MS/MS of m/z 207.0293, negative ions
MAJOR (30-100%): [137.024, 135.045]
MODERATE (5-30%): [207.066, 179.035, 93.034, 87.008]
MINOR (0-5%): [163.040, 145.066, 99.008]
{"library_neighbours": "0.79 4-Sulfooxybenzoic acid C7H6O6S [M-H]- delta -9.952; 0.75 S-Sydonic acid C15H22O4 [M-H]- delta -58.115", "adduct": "[M-H]-", "formula": "C10H8O5", "fragments": "179.035 C9H7O4-; 137.024 C7H5O3-; 135.045 C8H7O2-; 93.034 C6H5O-; 87.008 C3H3O3-", "rdbe": "7", "class": "Benzene and substituted derivatives / Phenoxyacetic acid derivatives", "np_class": "Shikimates and Phenylpropanoids / Phenolic acids (C6-C1) / Simple phenolic acids", "groups": "carboxylic acid; benzene ring", "smiles": "C=C(Oc1cccc(C(=O)O)c1)C(=O)O", "name": "3-[(1-Carboxyvinyl)oxy]benzoic acid", "instrument": "Orbitrap ID-X", "collision_energy": "20% (normalized)"}
